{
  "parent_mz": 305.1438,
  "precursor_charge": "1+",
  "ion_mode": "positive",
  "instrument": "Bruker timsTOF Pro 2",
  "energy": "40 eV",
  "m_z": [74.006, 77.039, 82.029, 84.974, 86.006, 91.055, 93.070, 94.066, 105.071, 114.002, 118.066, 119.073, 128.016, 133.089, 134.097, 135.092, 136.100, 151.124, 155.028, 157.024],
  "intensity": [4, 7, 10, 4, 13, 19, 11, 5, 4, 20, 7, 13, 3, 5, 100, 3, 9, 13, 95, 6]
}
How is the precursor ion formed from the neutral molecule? [M+H]+. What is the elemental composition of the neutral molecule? C15H20N4OS. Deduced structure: CNc1snc(C)c1C(=O)NCc1cccc(N(C)C)c1.
